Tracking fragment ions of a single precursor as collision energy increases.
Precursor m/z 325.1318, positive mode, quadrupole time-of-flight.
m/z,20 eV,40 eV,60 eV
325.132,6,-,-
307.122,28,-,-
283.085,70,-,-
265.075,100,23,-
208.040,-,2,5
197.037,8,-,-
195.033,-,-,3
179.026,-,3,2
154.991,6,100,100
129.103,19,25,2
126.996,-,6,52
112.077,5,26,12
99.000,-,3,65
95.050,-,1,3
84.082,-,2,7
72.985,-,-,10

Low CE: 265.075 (C13H14ClN2O2+) most intense. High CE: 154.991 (C7H4ClO2+) most intense.
adduct: [M+H]+
fragments: 307.122 C16H20ClN2O2+; 283.085 C13H16ClN2O3+; 265.075 C13H14ClN2O2+; 154.991 C7H4ClO2+; 129.103 C6H13N2O+; 126.996 C6H4ClO+; 112.077 C6H10NO+; 99.000 C5H4Cl+
formula: C16H21ClN2O3
smiles: CC(C)Oc1ccc(Cl)cc1C(=O)NCC1CCCC(=O)N1
